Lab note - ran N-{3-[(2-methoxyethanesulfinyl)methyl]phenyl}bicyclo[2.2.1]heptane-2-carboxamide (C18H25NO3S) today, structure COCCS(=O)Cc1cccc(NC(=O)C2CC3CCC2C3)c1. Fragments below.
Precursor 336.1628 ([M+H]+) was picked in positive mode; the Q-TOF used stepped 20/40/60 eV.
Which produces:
moz = [77.0386,79.0541,91.0545,93.0702,95.0858,105.0702,106.0655,108.0812,117.0674,121.0652,141.0702,143.0848,146.0604,160.0760,162.0911,183.1171,185.1318,200.1437,228.1388,336.1631]
rel = [3.8,3.3,5.5,5.5,16.8,3.2,10.9,6.8,2.8,9.1,2.9,4.5,11.2,3.4,3.5,4.2,2.7,5.0,100.0,12.6]
Collision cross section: 181.0
